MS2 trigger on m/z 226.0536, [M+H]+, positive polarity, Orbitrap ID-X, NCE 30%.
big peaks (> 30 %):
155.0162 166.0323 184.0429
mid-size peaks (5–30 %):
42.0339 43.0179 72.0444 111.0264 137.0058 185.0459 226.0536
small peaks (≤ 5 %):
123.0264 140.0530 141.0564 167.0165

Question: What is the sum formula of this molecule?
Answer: C10H11NO3S
Question: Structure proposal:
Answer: CC(=O)N1CCc2sc(C(=O)O)cc2C1
Question: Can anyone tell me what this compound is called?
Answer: 5-acetyl-4H,5H,6H,7H-thieno[3,2-c]pyridine-2-carboxylic acid
